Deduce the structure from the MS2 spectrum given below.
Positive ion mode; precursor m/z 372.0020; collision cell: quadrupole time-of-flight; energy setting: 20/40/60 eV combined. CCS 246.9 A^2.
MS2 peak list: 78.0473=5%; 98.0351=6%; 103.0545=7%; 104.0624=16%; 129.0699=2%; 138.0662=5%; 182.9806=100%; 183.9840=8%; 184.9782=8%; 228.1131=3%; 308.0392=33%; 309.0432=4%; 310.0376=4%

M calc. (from [M+H]+): 372.0020 - 1.0073 = 370.9947 Da
Elemental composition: C13H14BrN3O3S, +2.2 ppm, RDBE 8.
My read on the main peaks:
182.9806 C8H8Br+, loss of C5H7N3O3S
104.0624 C8H8+, loss of C5H7BrN3O3S
103.0545 C8H7+, loss of C5H8BrN3O3S
98.0351 C3H4N3O+, loss of C10H11BrO2S
Structural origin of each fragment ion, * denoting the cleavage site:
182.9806 *Cc1ccc(Br)cc1C
104.0624 *Cc1ccc(*)cc1C
103.0545 *Cc1ccc(*)cc1C
98.0351 *Cn1c(*)n[nH]c1=O
So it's C=CCn1c(S(=O)(=O)Cc2ccc(Br)cc2C)n[nH]c1=O, which fits C13H14BrN3O3S.
